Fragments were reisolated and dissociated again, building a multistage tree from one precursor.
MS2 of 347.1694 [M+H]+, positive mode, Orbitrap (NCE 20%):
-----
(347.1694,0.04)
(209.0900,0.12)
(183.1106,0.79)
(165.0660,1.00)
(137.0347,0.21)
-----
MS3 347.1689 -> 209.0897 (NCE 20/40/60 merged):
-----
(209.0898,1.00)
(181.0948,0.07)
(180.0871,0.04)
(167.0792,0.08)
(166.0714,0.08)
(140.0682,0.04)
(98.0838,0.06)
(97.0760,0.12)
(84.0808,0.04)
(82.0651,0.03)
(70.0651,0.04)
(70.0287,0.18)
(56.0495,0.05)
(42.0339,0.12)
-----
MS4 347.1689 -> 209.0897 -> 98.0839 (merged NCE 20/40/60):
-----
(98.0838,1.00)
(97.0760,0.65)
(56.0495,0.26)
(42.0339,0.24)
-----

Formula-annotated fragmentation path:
C15H22F3N4O2+ -(C7H10N2O)-> C8H12F3N2O+ -(C3H2F3O)-> C5H10N2+
Q: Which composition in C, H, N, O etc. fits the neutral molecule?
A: C15H21F3N4O2
Q: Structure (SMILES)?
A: CCOc1ncccc1NC(=O)N1CCN(CC(F)(F)F)C(C)C1
